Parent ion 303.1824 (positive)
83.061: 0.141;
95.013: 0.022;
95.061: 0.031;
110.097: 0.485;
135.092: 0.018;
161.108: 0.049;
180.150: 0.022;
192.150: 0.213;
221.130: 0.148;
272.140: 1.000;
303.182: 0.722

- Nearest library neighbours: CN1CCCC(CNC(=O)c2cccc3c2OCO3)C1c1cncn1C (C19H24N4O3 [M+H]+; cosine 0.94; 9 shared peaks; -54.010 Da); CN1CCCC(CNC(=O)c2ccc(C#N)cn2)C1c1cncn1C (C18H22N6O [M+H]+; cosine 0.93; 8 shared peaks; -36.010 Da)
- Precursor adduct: [M+H]+
- Provide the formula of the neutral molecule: C16H22N4O2
- For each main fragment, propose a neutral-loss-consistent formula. 272.140 C15H18N3O2+, 221.130 C12H17N2O2+, 192.150 C11H18N3+, 161.108 C10H13N2+, 110.097 C7H12N+, 95.061 C5H7N2+, 83.061 C4H7N2+
- Precursor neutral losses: CH5N (methylamine) to 272.140
- Substructure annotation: amide; tertiary amine; piperidine; furan; imidazole
- Canonical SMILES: CN1CCCC(CNC(=O)c2ccoc2)C1c1cncn1C
- Instrument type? Bruker timsTOF Pro 2
- Which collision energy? 20 eV
- CCS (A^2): 173.0
